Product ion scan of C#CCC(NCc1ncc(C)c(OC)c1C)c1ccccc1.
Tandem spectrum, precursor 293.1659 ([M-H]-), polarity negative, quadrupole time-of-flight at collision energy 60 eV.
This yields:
- short, up to 5%: 81.022 163.087 [C9H11N2O-] 170.098 [C12H12N-] 172.078 [C11H10NO-] 174.094 [C11H12NO-] 249.106
- medium, 5 to 30%: 107.037 142.066 [C10H8N-] 147.055 [C8H7N2O-] 148.074 165.105 [C9H13N2O-]
- tall, over 30%: 121.053 [C7H7NO-] 122.061 [C7H8NO-] 134.060 [C8H8NO-] 135.070 [C8H9NO-]
